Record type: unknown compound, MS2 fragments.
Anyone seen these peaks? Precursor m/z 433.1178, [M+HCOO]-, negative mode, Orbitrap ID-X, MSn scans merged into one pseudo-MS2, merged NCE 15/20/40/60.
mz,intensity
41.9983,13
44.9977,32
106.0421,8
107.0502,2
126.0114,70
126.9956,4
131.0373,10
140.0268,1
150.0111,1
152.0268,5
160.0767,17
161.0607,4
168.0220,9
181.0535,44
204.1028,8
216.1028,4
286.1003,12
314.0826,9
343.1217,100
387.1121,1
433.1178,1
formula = C20H21ClN2O4
smiles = CCOc1ccc(CC(=O)NCC2CN(c3ccc(Cl)cc3)C(=O)O2)cc1
